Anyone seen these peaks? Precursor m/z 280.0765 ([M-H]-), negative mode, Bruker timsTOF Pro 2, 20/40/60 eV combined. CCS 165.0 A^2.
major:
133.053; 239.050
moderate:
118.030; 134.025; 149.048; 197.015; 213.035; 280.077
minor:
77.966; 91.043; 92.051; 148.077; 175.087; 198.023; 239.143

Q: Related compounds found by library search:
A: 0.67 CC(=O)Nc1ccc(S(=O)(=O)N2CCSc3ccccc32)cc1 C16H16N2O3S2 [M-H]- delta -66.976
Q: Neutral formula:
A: C12H15N3O3S
Q: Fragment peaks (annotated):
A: 239.050 C10H11N2O3S-; 213.035 C8H9N2O3S-; 133.053 C8H7NO-; 118.030 C7H4NO-; 91.043 C6H5N-
Q: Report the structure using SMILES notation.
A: CC(=O)Nc1ccc(S(=O)(=O)NC(C)CC#N)cc1
